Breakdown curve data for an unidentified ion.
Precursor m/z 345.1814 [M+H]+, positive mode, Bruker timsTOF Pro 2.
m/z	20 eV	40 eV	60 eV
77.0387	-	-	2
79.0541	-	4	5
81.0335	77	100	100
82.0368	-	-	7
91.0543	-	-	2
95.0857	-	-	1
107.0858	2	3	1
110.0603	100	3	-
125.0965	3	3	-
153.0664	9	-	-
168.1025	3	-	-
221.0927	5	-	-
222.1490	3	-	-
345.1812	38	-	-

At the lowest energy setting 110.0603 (C6H8NO+) is the base peak; at the highest, 81.0335 (C5H5O+) is.
Formula	C19H24N2O4
Smiles	O=C(NC1CCCC2OCCC12)N(Cc1ccco1)Cc1ccco1
